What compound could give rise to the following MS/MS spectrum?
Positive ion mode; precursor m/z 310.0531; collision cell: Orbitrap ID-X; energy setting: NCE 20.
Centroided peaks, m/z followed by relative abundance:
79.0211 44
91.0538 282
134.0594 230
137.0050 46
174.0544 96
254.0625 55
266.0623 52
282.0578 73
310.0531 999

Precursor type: [M+H-H2O]+. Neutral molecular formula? C17H13NO4S. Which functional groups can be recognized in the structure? carboxylic acid, benzene ring, pyridine. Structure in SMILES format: Cn1c(=O)c(Sc2ccccc2C(=O)O)c(O)c2ccccc21.
